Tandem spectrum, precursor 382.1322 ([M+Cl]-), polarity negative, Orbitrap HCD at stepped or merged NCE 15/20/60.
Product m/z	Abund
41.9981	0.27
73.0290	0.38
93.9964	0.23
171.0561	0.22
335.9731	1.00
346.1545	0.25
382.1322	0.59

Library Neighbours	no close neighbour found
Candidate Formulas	C11H19F2N9O2 (-0.5 ppm), C21H21N3O2 (-1.7 ppm), C16H24F3N3S (-4.3 ppm), C18H22FN3O3 (-5.0 ppm); 23 CHNOPSFCl formulas within 5 ppm
Formula	C21H21N3O2
Smiles	O=C(NCc1cccc2cc[nH]c12)N1CCC2(C1)OCc1ccccc12
